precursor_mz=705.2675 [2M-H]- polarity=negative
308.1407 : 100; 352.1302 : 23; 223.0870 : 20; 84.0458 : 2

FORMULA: C19H19N3O4
FRAGMENTS: 352.1302 C19H18N3O4-, 308.1407 C18H18N3O2-, 223.0870 C14H11N2O-
GROUPS: carboxylic acid; amide; lactam; benzene ring; pyridine
SMILES: O=C(O)c1cccc(C(=O)NC(CN2CCCC2=O)c2ccccc2)n1
INSTRUMENT: Bruker timsTOF Pro 2
COLLISION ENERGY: 40 eV
CCS: 262.4
